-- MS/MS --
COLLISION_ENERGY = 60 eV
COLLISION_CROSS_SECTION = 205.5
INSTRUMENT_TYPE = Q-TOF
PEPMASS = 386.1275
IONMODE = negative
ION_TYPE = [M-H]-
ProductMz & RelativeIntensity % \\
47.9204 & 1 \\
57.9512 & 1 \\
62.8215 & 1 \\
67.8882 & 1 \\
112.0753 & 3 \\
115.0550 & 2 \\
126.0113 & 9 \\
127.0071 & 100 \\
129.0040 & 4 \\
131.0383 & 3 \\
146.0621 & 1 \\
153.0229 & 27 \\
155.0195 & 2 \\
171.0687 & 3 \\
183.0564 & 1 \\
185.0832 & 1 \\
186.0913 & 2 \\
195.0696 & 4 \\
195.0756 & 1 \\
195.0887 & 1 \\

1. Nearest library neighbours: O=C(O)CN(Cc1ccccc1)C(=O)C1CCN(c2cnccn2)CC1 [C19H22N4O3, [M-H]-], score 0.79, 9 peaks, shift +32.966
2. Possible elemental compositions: C20H22ClN3O3 (-0.5 ppm), C8H22ClF4N9S (+1.1 ppm), C16H26ClF3NO2P (+1.5 ppm), C16H23FN3O5P (-3.0 ppm), C18H18F5N3O (-5.8 ppm); 109 CHNOPSFCl formulas within 10 ppm
3. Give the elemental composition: C20H22ClN3O3
4. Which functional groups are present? carboxylic acid, amide, benzene ring, pyridine, piperidine, aryl chloride
5. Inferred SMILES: CN(Cc1ccc(C(=O)O)cc1)C(=O)C1CCN(c2ccc(Cl)cn2)CC1
6. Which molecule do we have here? 4-({1-[1-(5-chloropyridin-2-yl)piperidin-4-yl]-N-methylformamido}methyl)benzoic acid
